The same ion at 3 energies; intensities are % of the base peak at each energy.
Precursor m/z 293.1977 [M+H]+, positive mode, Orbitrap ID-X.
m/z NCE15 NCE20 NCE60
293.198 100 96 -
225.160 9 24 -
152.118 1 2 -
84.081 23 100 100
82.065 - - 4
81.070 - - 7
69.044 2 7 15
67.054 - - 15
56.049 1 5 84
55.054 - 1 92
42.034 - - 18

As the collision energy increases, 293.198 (C15H25N4O2+) gives way to 84.081 (C5H10N+) as the dominant ion.
Q: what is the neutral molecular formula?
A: C15H24N4O2
Q: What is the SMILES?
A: O=C(NC1CCC(O)CC1)N1CCC(n2ccnc2)CC1
Q: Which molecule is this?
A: 4-(1H-imidazol-1-yl)-N-[(1r,4r)-4-hydroxycyclohexyl]piperidine-1-carboxamide
